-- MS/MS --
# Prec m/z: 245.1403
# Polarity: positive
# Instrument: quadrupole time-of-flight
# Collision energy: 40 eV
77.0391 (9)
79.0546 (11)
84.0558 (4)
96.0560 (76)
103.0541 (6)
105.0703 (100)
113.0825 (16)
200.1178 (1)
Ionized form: [M+H]+
Chemical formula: C13H16N4O
Give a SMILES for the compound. Cc1cccc(CC(=O)NCc2n[nH]c(C)n2)c1
